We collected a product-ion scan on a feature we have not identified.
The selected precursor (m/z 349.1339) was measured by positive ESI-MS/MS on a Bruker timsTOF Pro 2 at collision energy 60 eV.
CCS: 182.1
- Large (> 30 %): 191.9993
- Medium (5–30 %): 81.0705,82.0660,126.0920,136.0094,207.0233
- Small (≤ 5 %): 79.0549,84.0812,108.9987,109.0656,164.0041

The [M+H]+ assignment implies a neutral mass of 349.1339 - 1.0073 = 348.1266 Da.
Of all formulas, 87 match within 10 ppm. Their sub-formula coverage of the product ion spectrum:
C10H19F3N4O6 +2.7 ppm, 96%
C16H20N4O3S +2.9 ppm, 100%
C15H22ClFN2O4 +4.1 ppm, 99%
Coverage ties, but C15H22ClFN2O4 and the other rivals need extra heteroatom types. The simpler C16H20N4O3S is right (+2.9 ppm; RDBE 9).
Given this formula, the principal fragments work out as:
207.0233 C9H7N2O2S+, loss of C7H14N2O
191.9993 C8H4N2O2S+, loss of C8H17N2O
164.0041 C7H4N2OS+, loss of C9H17N2O2
136.0094 C6H4N2S+, loss of C10H17N2O3
126.0920 C7H12NO+, loss of C9H9N3O2S
82.0660 C5H8N+, loss of C11H13N3O3S
81.0705 C6H9+, loss of C10H12N4O3S
Candidate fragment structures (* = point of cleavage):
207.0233 *C(=O)Nc1nc2c(OC)cccc2s1
191.9993 *Oc1cccc2sc(NC(*)=O)nc12
164.0041 *Nc1nc2c(O*)cccc2s1
82.0660 *C1CCN(*)CC1
It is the C16H20N4O3S compound drawn as COc1cccc2sc(NC(=O)N3CCC(CC(N)=O)CC3)nc12.
